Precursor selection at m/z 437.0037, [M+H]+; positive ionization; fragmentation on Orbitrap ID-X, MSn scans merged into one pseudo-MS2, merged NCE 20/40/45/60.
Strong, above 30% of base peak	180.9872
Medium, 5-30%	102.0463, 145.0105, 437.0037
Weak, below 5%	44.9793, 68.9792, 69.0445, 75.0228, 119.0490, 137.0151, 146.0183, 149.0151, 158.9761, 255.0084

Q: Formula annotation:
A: C20H15Cl3N2OS
Q: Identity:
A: Sertaconazole
Q: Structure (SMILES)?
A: Clc1ccc(C(Cn2ccnc2)OCc2csc3c(Cl)cccc23)c(Cl)c1
